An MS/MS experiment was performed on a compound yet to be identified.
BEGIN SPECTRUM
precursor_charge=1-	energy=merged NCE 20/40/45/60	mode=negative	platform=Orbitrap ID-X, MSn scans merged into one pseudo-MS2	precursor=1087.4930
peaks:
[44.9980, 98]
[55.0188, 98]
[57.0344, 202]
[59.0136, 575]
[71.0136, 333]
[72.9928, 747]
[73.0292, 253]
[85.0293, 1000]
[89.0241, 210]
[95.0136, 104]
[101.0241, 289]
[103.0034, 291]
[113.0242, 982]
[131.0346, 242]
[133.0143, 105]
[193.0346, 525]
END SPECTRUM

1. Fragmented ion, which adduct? [M-H]-
2. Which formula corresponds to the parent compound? C52H80O24
3. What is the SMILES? CC1OC(OC2C(OC(=O)C34CCC(C)(C)CC3C3=CCC5C6(C)CC(O)C(OC7OC(C(=O)O)C(O)C(O)C7O)C(C)(C(=O)O)C6CCC5(C)C3(C)CC4)OCC(O)C2O)C(O)C(O)C1OC1OCC(O)C(O)C1O
4. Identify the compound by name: 3-GluA-28-Xyl(1-4)Rha(1-2)Ara Medicagenic acid (NMR)
